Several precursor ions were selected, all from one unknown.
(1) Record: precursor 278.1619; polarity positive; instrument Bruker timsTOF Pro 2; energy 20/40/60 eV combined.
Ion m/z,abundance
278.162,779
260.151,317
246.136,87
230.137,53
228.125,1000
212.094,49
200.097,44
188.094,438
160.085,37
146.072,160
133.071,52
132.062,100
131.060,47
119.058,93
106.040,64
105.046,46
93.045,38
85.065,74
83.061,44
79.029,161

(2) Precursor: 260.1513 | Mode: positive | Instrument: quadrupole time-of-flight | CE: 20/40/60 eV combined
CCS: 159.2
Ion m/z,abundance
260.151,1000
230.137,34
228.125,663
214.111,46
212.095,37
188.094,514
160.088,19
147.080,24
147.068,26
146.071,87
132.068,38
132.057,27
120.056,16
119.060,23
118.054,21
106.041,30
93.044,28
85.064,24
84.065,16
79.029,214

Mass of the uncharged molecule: 277.1546 from 278.1619 as [M+H]+; 277.1546 from 260.1513 as [M+H-H2O]+.
FORMULA	C13H19N5O2
FRAGMENTS	from the [M+H-H2O]+ precursor, 228.125 C12H14N5+; 212.095 C11H10N5+; 188.094 C9H10N5+; 146.071 C8H8N3+; 79.029 C4H3N2+
SMILES	COCC(C)(O)CNc1ccc(-n2ccc(C)n2)nn1
